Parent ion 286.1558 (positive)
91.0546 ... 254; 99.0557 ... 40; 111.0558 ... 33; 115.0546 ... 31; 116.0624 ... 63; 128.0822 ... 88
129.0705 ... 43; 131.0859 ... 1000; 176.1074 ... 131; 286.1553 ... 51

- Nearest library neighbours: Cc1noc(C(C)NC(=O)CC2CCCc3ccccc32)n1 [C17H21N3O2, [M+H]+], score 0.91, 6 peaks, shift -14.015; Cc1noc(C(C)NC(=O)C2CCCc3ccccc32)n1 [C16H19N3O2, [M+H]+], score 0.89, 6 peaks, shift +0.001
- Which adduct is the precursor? [M+H]+
- Which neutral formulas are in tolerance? C8H21ClFN7O (+1.8 ppm), C16H19N3O2 (+2.8 ppm), C11H25FNO4P (-7.0 ppm), C13H23N3O2S (-9.0 ppm); 21 CHNOPSFCl formulas within 10 ppm
- Neutral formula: C16H19N3O2
- What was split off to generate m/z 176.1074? C5H6N2O
- Detected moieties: amide; benzene ring
- Best-matching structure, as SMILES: Cc1noc(CCNC(=O)C2CCCc3ccccc32)n1
- Identify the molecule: N-[2-(3-methyl-1,2,4-oxadiazol-5-yl)ethyl]-1,2,3,4-tetrahydronaphthalene-1-carboxamide
- Which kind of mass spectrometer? Bruker timsTOF Pro 2
- Energy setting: 20/40/60 eV combined
- Collision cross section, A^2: 166.3
